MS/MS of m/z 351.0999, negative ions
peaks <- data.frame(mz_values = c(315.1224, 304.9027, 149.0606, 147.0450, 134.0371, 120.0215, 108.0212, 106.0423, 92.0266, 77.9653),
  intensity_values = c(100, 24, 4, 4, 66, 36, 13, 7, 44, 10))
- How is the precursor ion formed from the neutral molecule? [M+Cl]-
- Monoisotopic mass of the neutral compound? 316.1311
- Candidate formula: C18H20O5
- What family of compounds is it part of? Linear 1,3-diarylpropanoids / Chalcones and dihydrochalcones
- NP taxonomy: Shikimates and Phenylpropanoids / Flavonoids
- Structural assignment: c1c(OC)cc(OC)c(CCC(=O)c2ccc(O)cc2)c1OC
- Can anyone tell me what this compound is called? Loureirin B
- What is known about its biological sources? Garcinia dulcis
- MS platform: Orbitrap ID-X, MSn scans merged into one pseudo-MS2
- Energy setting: NCE 15/20/40/60 merged
